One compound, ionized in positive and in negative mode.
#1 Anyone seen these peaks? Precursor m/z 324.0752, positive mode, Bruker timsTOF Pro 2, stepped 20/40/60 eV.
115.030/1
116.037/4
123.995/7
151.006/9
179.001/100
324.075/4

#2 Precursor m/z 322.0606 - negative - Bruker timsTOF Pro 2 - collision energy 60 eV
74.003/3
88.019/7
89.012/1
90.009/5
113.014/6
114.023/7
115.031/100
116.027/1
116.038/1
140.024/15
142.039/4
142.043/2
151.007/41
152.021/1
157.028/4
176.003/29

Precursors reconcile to 323.0679 from 324.0752 as [M+H]+; 323.0679 from 322.0606 as [M-H]-.
formula	C14H14ClN3O4
fragments	from the [M+H]+ precursor, 179.001 C8H4ClN2O+; 151.006 C7H4ClN2+; 116.037 C7H4N2+
smiles	CC1CN(C(=O)c2cnn3cccc(Cl)c23)CC(C(=O)O)O1
name	rac-(2R,6R)-4-{4-chloropyrazolo[1,5-a]pyridine-3-carbonyl}-6-methylmorpholine-2-carboxylic acid
